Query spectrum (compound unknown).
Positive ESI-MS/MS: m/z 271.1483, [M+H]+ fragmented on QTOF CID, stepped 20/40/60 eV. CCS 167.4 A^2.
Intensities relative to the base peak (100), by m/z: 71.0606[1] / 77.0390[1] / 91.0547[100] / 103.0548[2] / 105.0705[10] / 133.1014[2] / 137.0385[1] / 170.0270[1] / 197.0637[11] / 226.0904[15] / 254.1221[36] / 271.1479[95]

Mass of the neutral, [M+H]+ basis: 271.1483 - 1.0073 = 270.1410 Da
Candidate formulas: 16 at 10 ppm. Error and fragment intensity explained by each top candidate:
C21H18 +0.6 ppm, 64%
C11H16F2N6 +2.1 ppm, 100%
C13H22N2O2S +3.1 ppm, 100%
C18H19FO -3.6 ppm, 64%
C15H20F2O2 -7.8 ppm, 63%
Coverage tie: C13H22N2O2S and C11H16F2N6. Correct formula C13H22N2O2S, mass error +3.1 ppm, RDBE 4.
The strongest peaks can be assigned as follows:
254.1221 C13H20NO2S+, loss of ammonia (H3N)
226.0904 C11H16NO2S+, loss of C2H7N
197.0637 C10H13O2S+, loss of C3H10N2
For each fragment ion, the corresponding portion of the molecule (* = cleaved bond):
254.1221 *CCCNS(=O)(=O)c1ccccc1C(C)(C)C
226.0904 *CNS(=O)(=O)c1ccccc1C(C)(C)C
197.0637 *S(=O)(=O)c1ccccc1C(C)(C)C
Output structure CC(C)(C)c1ccccc1S(=O)(=O)NCCCN, formula C13H22N2O2S.
